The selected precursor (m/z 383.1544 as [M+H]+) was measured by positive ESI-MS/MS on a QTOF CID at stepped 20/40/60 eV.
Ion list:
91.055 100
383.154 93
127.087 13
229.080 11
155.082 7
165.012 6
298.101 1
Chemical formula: C20H22N4O2S
Propose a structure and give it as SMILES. Cc1nn(Cc2ccccc2)c2sc(C(=O)N3CCNC(=O)C3(C)C)cc12
Q: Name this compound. 4-{1-benzyl-3-methyl-1H-thieno[2,3-c]pyrazole-5-carbonyl}-3,3-dimethylpiperazin-2-one
